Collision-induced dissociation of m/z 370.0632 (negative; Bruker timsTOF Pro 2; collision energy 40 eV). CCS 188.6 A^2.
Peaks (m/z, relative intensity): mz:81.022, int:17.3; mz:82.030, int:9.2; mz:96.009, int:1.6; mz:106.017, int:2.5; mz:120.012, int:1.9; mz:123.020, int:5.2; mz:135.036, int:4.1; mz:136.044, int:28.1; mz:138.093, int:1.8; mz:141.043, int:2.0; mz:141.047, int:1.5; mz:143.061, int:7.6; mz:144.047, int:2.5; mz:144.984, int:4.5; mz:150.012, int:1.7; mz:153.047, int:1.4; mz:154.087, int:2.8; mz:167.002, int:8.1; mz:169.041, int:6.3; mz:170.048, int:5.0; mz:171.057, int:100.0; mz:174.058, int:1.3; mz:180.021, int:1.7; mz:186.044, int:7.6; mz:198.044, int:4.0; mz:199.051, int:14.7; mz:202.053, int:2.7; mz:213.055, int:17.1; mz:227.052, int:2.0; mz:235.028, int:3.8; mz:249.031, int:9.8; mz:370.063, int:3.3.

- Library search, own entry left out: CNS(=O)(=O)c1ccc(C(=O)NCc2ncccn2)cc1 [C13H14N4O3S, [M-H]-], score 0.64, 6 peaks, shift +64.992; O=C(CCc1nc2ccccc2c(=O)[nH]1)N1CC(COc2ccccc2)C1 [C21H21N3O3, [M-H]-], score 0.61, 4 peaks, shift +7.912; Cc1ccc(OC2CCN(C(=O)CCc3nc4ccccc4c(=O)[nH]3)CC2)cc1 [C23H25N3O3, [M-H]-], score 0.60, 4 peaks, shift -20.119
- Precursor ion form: [M-H]-
- Exact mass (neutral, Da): 371.0707
- Assigned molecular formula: C15H18ClN3O4S
- Major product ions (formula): 199.051 C11H7N2O2-, 171.057 C10H7N2O-, 167.002 C7H4ClN2O-, 136.044 C4H10NO2S-, 82.030 C4H4NO-
- Molecular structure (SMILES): CC(C)(C)NS(=O)(=O)c1ccc(C(=O)NCc2ncccc2Cl)o1
